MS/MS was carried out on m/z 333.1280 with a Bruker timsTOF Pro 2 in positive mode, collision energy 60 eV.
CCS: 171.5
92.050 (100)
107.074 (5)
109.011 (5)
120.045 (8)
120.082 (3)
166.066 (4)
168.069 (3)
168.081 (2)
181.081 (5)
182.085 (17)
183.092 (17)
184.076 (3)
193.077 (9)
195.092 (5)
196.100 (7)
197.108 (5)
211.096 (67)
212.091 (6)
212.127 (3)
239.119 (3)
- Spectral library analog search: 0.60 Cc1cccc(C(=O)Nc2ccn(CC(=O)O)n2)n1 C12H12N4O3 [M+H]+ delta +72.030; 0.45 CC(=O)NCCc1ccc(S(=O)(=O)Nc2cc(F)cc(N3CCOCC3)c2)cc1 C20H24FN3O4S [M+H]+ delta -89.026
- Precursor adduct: [M+H]+
- Which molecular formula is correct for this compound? C17H20N2O3S
- Propose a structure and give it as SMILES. CCN(C(=O)c1cncc(C)c1)c1ccccc1S(=O)(=O)CC
